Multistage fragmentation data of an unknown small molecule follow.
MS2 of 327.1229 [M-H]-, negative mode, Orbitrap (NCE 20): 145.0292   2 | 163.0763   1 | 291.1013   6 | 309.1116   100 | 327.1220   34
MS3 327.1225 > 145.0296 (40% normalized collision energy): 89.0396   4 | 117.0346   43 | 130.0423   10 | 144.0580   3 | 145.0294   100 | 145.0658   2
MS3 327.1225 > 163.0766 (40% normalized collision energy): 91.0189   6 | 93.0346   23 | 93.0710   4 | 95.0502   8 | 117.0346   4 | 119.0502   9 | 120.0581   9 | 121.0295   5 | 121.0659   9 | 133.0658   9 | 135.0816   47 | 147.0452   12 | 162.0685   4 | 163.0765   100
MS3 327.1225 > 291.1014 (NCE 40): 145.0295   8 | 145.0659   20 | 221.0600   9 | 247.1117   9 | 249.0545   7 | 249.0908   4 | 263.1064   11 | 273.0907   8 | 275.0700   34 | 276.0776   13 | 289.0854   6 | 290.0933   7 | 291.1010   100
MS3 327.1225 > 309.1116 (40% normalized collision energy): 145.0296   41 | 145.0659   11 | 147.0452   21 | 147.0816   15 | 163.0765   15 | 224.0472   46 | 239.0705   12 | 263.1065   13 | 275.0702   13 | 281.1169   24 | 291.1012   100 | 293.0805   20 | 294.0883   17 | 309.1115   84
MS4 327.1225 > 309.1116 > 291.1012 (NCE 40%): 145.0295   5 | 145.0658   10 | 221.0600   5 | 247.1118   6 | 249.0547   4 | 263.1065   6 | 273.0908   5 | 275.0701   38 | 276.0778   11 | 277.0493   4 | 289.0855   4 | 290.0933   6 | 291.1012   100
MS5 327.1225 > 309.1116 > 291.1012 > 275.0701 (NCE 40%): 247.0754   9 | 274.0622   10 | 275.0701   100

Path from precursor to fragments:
C19H19O5- -(C10H14O3)-> C9H5O2-
C19H19O5- -(C9H8O3)-> C10H11O2-
C19H19O5- -(H4O2)-> C19H15O3-
C19H19O5- -(H2O)-> C19H17O4- -(H2O)-> C19H15O3- -(CH4)-> C18H11O3-
Question: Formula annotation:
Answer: C19H20O5
Question: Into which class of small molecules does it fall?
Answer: Tetralins
Question: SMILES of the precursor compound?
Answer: CC1CC(=O)C2=C(CCC3(O)C2C(=O)c2cccc(O)c2C3O)C1
Question: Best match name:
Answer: Panglimycin C
